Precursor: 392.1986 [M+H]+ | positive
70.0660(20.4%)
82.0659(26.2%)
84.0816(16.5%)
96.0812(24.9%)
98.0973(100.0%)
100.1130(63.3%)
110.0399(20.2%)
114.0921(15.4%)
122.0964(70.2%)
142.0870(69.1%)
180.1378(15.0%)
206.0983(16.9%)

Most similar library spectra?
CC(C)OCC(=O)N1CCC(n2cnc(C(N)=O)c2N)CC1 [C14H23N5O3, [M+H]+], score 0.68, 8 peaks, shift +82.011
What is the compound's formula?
C20H26FN3O4
2D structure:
O=C(O)CN1CCCCC(N2CCC(C(=O)Nc3ccc(F)cc3)CC2)C1=O
Which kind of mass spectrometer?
Bruker timsTOF Pro 2
Which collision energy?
60 eV
Collision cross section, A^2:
197.6
